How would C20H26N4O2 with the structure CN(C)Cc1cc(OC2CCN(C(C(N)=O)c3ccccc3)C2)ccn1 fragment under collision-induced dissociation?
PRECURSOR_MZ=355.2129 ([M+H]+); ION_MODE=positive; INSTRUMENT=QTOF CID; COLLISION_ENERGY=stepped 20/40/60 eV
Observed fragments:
mz_values = [70.0652,79.0544,91.0545,96.0445,106.0654,131.0861,134.0605,153.1029,158.0972,175.1237,203.1187,355.2131]
intensity_values = [7,17,7,5,87,7,28,100,47,4,80,23]
ion = ["C4H8N+","C6H7+","C7H7+","C5H6NO+","C7H8N+","C10H11+","C8H8NO+","C8H13N2O+","C11H12N+","C11H15N2+","C12H15N2O+","C20H27N4O2+"]
Ion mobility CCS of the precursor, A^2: 181.0
